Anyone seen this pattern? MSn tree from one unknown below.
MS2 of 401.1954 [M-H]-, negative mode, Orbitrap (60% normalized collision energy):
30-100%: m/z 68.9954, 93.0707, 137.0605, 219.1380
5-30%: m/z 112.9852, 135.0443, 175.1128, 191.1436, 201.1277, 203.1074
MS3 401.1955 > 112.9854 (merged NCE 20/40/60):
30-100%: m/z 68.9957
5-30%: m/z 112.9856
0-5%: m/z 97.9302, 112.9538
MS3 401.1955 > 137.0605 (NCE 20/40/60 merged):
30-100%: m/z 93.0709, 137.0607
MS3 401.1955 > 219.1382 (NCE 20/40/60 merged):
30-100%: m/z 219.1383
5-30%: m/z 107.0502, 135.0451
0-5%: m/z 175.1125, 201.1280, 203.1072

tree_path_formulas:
C23H29O6- -(C15H20O4)-> C8H9O2-
C23H29O6- -(C9H10O4)-> C14H19O2-
Suggest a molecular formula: C23H30O6. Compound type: Lipids and lipid-like molecules > Fatty Acyls > Fatty acid esters. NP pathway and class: Terpenoids / Sesquiterpenoids. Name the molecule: Ustusoic acid B. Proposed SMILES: CC=CC=CC=CC(=O)OC1C=C(C=O)C(O)(C(=O)O)C2(C)CCCC(C)(C)C12. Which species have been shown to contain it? Aspergillus ustus.
